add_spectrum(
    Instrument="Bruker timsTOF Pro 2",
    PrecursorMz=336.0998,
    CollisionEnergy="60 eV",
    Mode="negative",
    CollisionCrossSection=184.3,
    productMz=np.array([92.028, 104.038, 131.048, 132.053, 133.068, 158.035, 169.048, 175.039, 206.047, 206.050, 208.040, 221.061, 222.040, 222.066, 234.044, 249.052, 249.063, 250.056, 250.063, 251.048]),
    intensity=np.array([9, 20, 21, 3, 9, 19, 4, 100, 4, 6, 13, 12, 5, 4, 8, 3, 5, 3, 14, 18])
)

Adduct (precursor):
[M-H]-
MONOISOTOPIC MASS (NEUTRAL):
337.1063
MolecularFormula:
C18H15N3O4
Structure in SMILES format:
C=CCOc1ccc(C(=O)Nc2cccc(-c3noc(=O)[nH]3)c2)cc1
